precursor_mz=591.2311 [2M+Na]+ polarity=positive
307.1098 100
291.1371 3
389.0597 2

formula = C13H20N2O3S
instrument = Bruker timsTOF Pro 2
collision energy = 20 eV
